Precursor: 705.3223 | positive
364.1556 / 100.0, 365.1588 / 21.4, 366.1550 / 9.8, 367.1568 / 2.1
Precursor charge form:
[2M+Na]+
Molecular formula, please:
C17H27NO4S
Formula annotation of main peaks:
364.1556 C17H27NNaO4S+
double_bond_equivalents:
5
MS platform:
Bruker timsTOF Pro 2
Which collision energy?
40 eV
Collision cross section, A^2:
278.9
